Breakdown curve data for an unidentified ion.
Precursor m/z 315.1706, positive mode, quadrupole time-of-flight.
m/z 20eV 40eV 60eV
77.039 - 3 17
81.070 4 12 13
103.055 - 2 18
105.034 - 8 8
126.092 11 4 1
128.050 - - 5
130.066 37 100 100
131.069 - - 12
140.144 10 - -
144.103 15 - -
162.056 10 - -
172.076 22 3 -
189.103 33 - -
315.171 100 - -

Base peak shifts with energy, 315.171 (C18H23N2O3+) first, then 130.066 (C9H8N+) at the top of the ramp.
Adduct: [M+H]+
Fragments: 189.103 C11H13N2O+, 172.076 C11H10NO+, 144.103 C7H14NO2+, 140.144 C9H18N+, 130.066 C9H8N+, 126.092 C7H12NO+, 81.070 C6H9+, 77.039 C6H5+
Formula: C18H22N2O3
Smiles: O=C(CCn1ccc2ccccc21)NC1CCC(C(=O)O)CC1
